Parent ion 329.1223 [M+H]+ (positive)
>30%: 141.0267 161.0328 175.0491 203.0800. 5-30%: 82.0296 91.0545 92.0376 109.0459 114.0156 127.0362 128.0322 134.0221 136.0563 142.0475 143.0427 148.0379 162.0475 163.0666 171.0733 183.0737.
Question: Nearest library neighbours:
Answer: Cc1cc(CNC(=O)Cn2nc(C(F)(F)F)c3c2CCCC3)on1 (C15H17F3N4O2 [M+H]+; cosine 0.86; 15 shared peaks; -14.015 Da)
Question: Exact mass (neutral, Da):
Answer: 328.1147
Question: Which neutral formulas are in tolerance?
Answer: C14H15F3N4O2 (+1.0 ppm), C12H20F3N2O3P (-4.1 ppm), C10H11F3N10 (+9.1 ppm), C13H17FN4O5 (-10.0 ppm); 62 CHNOPSFCl formulas within 10 ppm
Question: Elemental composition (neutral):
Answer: C14H15F3N4O2
Question: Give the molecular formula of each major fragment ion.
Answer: 203.0800 C9H10F3N2+; 171.0733 C8H9F2N2+; 163.0666 C9H8FN2+; 161.0328 C6H4F3N2+
Question: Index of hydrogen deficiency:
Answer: 8
Question: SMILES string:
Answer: O=C(Cn1nc(C(F)(F)F)c2c1CCCC2)NCc1ccno1
Question: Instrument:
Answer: Bruker timsTOF Pro 2
Question: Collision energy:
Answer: 60 eV
Question: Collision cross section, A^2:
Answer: 172.3
